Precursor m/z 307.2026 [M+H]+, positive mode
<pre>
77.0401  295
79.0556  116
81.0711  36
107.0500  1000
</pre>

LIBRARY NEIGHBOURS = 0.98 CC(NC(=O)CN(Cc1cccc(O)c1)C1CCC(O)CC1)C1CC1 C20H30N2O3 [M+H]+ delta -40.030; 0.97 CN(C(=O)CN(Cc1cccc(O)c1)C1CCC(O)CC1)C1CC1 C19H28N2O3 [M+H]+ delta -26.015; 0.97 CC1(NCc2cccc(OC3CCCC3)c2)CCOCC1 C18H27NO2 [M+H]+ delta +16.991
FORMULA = C17H26N2O3
DIAGNOSTIC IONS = 77.0401 = phenyl
SMILES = CN(C)C(=O)CN(Cc1cccc(O)c1)C1CCC(O)CC1
INSTRUMENT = Bruker timsTOF Pro 2
COLLISION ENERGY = 60 eV
CCS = 176.2
